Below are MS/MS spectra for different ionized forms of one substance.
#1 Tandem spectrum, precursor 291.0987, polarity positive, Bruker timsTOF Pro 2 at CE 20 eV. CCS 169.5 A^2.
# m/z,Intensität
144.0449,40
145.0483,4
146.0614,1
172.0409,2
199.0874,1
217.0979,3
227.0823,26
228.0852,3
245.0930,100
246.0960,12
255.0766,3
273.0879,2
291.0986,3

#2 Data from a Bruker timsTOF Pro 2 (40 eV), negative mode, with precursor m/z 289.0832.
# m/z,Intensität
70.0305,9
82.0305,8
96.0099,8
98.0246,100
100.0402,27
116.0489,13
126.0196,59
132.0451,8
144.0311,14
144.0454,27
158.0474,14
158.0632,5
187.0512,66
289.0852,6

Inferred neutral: 290.0914 from 291.0987 as [M+H]+; 290.0905 from 289.0832 as [M-H]-
Suggest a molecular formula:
C14H14N2O5
Exercise: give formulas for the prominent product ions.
from the [M+H]+ precursor, 255.0766 C14H11N2O3+; 245.0930 C13H13N2O3+; 227.0823 C13H11N2O2+; 217.0979 C12H13N2O2+; 144.0449 C9H6NO+
Canonical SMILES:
CC(O)(CNC(=O)c1cc(-c2ccccc2)no1)C(=O)O
